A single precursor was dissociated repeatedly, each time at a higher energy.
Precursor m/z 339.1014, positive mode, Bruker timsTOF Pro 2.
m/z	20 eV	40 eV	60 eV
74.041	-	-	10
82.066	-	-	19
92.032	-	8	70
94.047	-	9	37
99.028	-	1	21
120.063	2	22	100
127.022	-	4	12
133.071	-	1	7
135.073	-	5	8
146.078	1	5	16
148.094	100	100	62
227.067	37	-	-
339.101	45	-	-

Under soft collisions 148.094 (C7H12F2N+) leads; under hard collisions 120.063 (C5H8F2N+) leads.
Precursor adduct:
[M+H]+
What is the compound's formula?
C13H20F2N2O2S2
What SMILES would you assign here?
Cc1cc(S(=O)(=O)NC2CCN(CC(F)F)CC2)sc1C
Name:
N-[1-(2,2-difluoroethyl)piperidin-4-yl]-4,5-dimethylthiophene-2-sulfonamide
